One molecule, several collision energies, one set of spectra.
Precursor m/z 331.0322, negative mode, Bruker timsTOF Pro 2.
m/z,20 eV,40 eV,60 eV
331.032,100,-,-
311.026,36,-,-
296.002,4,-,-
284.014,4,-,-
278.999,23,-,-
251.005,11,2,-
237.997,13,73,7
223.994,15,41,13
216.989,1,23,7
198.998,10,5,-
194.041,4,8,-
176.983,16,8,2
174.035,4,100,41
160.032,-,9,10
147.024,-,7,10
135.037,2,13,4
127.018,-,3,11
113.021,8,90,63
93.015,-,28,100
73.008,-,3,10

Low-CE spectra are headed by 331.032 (C11H9F2N4O4S-); high-CE spectra are headed by 93.015 (C6H2F-).
- What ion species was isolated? [M-H]-
- Identify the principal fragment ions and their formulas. 311.026 C11H8FN4O4S-; 278.999 C10H4FN4O3S-; 251.005 C9H4FN4O2S-; 223.994 C8H3FN3O2S-; 176.983 C6H3F2O2S-; 113.021 C6H3F2-; 93.015 C6H2F-
- Elemental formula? C11H10F2N4O4S
- Assigned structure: c1c(F)ccc(S(=O)(=O)Nc2ncn(CC(=O)OC)n2)c1F
